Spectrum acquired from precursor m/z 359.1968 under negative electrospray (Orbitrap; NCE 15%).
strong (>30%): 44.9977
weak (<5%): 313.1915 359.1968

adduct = [M+HCOO]-
neutral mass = 314.1994
formula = C19H26N2O2
fragments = 313.1915 C19H25N2O2-
rdbe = 8
smiles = O=C(CC1CCCCC1)NCC1CC(=O)N(c2ccccc2)C1
